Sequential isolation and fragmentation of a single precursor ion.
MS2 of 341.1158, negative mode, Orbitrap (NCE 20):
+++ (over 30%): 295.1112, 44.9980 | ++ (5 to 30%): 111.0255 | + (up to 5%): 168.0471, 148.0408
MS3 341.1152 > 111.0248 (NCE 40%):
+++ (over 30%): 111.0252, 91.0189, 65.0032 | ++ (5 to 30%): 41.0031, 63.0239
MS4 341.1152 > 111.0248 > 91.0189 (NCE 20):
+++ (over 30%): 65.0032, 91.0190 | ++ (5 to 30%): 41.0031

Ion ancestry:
C15H18FN2O6- -(C9H14N2O5)-> C6H4FO- -(FH)-> C6H3O-
Note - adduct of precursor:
[M+HCOO]-
What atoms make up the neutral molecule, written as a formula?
C14H17FN2O4
SMILES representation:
NC(=O)C1(O)CCN(C(=O)COc2ccccc2F)CC1
Name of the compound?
1-[2-(2-fluorophenoxy)acetyl]-4-hydroxypiperidine-4-carboxamide
